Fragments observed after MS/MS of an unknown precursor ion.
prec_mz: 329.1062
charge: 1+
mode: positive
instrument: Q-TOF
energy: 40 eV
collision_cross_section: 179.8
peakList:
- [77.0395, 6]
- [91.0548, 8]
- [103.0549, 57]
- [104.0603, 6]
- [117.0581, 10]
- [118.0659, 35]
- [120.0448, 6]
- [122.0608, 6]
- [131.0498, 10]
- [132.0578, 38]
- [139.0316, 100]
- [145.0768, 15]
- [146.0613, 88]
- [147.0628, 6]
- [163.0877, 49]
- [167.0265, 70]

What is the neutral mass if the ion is [M+H]+? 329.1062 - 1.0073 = 328.0989 Da.
Mass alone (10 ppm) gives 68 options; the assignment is C18H17ClN2O2, error +3.3 ppm, RDBE 11.
Consistent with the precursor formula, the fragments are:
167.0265 C9H8ClO+, loss of C9H10N2O
146.0613 C9H8NO+, loss of C9H10ClNO
145.0768 C9H9N2+, loss of C9H9ClO2
139.0316 C8H8Cl+, loss of C10H10N2O2
131.0498 C9H7O+, loss of C9H11ClN2O
118.0659 C8H8N+, loss of C10H10ClNO2
117.0581 C8H7N+, loss of C10H11ClNO2
103.0549 C8H7+, loss of C10H11ClN2O2
91.0548 C7H7+, loss of C11H11ClN2O2; benzyl/tropylium
Fragment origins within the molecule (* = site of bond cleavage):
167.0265 *C1CCOc2c(Cl)cccc21
146.0613 *C(=O)c1cccnc1C1CC1
131.0498 *c1cccc2c1OCCC2*
118.0659 *c1cccnc1C1CC1
Structure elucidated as O=C(NC1CCOc2c(Cl)cccc21)c1cccnc1C1CC1; its formula is C18H17ClN2O2.
